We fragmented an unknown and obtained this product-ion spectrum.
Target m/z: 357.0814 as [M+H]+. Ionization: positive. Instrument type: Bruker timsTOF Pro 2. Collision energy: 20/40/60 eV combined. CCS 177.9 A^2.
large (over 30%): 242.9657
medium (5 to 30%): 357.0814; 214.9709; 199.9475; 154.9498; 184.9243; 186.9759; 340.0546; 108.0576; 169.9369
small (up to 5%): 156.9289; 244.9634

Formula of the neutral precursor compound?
C15H21BrN2O3
Translate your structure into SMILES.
COc1cc(C(=O)N2CCC(N)CC2C)cc(OC)c1Br
Which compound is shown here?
1-(4-bromo-3,5-dimethoxybenzoyl)-2-methylpiperidin-4-amine
